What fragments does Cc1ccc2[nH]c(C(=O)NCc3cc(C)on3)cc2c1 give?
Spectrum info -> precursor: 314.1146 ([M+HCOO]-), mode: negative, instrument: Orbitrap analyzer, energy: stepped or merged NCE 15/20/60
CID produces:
268.1090 100 C15H14N3O2-
82.0293 55 C4H4NO-
44.9977 5
40.0188 4 C2H2N-
41.0028 3 C2HO-
